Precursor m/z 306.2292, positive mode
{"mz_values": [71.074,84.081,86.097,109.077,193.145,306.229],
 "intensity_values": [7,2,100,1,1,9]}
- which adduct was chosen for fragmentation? [M+H]+
- Monoisotopic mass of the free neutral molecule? 305.2216
- Formulas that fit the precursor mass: C16H27N5O (+1.2 ppm), C13H28FN5O2 (-2.6 ppm), C16H35NS2 (+2.7 ppm), C14H32N3O2P (-4.2 ppm), C15H32ClN3O (-4.8 ppm); 7 CHNOPSFCl formulas within 10 ppm
- What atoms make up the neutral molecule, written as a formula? C16H27N5O
- Determine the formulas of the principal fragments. 86.097 C5H12N+; 71.074 C4H9N+
- Functional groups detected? amide; tertiary amine; pyrrolidine; pyrimidine
- Please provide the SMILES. CCC(C(=O)N1CCC(N(C)Cc2ncccn2)C1)N(C)C
- Instrument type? Bruker timsTOF Pro 2
- Energy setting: stepped 20/40/60 eV
- CCS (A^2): 173.7
